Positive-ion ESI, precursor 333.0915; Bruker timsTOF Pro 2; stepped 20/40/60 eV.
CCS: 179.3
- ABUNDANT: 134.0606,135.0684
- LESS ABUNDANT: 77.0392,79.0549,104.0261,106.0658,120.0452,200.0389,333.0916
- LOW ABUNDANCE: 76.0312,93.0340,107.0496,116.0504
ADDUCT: [M+H]+
FORMULA: C16H16N2O4S
NAME: 4-(3,4-dihydro-2H-1,4-benzoxazine-4-sulfonyl)-N-methylbenzamide
SMILES: CNC(=O)c1ccc(S(=O)(=O)N2CCOc3ccccc32)cc1
